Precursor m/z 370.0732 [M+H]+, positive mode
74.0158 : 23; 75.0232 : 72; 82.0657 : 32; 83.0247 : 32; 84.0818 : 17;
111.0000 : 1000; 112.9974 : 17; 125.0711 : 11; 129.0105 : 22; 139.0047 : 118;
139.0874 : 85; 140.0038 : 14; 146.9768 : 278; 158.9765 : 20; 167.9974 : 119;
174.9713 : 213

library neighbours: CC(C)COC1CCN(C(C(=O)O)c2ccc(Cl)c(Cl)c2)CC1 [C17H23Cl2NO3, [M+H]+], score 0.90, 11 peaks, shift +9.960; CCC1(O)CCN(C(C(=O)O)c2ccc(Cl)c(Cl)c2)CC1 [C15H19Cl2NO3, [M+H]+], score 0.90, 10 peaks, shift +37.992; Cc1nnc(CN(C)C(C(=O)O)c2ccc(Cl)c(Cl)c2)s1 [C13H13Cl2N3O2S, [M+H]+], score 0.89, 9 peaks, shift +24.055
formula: C16H17Cl2N3O3
fragments: 174.9713 C7H5Cl2O+, 146.9768 C6H5Cl2+, 111.0000 C6H4Cl+
smiles: Cc1noc(C2CCCN(C(C(=O)O)c3ccc(Cl)cc3Cl)C2)n1
name: 2-(2,4-dichlorophenyl)-2-[3-(3-methyl-1,2,4-oxadiazol-5-yl)piperidin-1-yl]acetic acid
instrument: Bruker timsTOF Pro 2
collision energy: 60 eV
ccs: 183.5
